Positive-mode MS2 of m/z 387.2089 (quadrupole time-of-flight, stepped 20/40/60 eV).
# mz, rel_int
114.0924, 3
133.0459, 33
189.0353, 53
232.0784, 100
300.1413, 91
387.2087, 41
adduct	[M+H]+
formula	C22H27FN2O3
smiles	O=C(c1ccc(-c2ccc(F)cc2)o1)N(CCN1CCOCC1)C1CCCC1
